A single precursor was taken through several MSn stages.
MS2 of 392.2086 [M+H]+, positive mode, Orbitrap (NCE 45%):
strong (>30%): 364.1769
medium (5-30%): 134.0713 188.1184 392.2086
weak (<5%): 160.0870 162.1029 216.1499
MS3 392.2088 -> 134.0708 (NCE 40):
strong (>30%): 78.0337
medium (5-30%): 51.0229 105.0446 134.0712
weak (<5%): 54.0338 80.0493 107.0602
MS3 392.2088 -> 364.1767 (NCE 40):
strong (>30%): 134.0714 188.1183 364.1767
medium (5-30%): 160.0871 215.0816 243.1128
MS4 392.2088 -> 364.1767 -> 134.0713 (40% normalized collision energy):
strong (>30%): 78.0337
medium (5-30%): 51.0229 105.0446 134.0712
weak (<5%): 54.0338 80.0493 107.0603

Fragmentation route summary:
C22H26N5O2+ -(C15H18N2O2)-> C7H8N3+
C22H26N5O2+ -(C2H4)-> C20H22N5O2+ -(C13H14N2O2)-> C7H8N3+
What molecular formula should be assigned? C22H25N5O2
Structure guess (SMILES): O=C1CN(C2CCN(c3cc(C4CCC4)ncn3)CC2)C(=O)N1c1ccccc1
Substance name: 1-[1-(6-cyclobutylpyrimidin-4-yl)piperidin-4-yl]-3-phenylimidazolidine-2,4-dione
